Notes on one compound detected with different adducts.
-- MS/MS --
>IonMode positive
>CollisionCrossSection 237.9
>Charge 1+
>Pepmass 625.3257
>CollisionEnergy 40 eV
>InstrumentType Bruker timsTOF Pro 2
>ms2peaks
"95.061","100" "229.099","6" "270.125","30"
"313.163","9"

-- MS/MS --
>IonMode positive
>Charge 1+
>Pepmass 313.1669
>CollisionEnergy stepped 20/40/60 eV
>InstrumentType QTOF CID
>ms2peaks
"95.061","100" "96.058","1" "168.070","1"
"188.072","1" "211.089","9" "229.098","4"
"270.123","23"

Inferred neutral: 312.1592 from 625.3257 as [2M+H]+, 312.1596 from 313.1669 as [M+H]+
Formula	C17H20N4O2
Fragments	from the [2M+H]+ precursor, 270.125 C15H16N3O2+; 229.099 C13H13N2O2+; 95.061 C5H7N2+
Smiles	CN1CC(C(=O)N(C)Cc2cnn(C)c2)c2ccccc2C1=O
